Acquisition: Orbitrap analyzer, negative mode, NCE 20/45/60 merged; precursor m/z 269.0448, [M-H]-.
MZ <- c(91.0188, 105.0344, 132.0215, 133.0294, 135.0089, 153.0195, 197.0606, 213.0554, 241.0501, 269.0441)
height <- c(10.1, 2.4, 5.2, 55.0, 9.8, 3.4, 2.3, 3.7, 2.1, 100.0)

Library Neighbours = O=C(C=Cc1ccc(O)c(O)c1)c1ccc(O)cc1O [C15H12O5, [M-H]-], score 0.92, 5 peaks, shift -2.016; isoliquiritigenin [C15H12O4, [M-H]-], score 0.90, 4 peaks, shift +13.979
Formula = C15H10O5
Class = Flavonoids / Flavones
Smiles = O=c1cc(-c2ccc(O)c(O)c2)oc2cc(O)ccc12
Name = 7,3',4'-Trihydroxyflavone
